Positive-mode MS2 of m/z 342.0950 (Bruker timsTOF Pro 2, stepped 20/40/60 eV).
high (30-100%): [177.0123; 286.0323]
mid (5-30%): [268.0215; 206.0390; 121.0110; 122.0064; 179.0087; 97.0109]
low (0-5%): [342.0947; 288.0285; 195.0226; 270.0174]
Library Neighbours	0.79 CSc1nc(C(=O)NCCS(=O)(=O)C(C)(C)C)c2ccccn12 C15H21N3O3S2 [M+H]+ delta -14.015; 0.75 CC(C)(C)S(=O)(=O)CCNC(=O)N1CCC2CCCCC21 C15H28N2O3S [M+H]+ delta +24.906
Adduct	[M+H]+
Formula	C14H19N3O3S2
Precursor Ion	C14H20N3O3S2+
Fragments	286.0323 C10H12N3O3S2+, 268.0215 C10H10N3O2S2+, 206.0390 C9H8N3OS+, 177.0123 C8H5N2OS+
Rdbe	7
Smiles	CC(C)(C)S(=O)(=O)CCNC(=O)c1cc(-c2cccs2)n[nH]1
